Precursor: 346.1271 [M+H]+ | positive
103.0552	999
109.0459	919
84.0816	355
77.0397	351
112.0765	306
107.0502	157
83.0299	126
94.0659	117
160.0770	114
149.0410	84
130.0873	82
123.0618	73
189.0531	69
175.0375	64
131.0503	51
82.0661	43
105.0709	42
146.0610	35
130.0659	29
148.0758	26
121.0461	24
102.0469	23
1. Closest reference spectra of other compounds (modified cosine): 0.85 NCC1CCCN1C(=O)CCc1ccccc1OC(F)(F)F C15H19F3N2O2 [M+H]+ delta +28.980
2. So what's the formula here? C16H18F3NO4
3. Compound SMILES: O=C(O)C1CCN(C(=O)CCc2ccccc2OC(F)(F)F)CC1
4. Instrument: Bruker timsTOF Pro 2
5. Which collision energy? 60 eV
6. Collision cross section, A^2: 171.8
